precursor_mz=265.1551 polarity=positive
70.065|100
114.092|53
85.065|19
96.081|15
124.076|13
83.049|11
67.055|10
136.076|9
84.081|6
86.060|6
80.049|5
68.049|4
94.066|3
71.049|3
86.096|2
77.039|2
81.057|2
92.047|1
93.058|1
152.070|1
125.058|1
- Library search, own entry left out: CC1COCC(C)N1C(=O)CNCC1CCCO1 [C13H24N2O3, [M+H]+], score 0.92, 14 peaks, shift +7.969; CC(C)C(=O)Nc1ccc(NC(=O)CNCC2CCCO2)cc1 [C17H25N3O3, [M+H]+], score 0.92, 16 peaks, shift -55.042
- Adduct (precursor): [M+H]+
- Neutral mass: 264.1474
- Identify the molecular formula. C14H20N2O3
- Translate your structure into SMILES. O1CCCC1CNCC(=O)Nc1cccc(OC)c1
- MS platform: Bruker timsTOF Pro 2
- Collision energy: 40 eV
- Collision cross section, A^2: 167.5
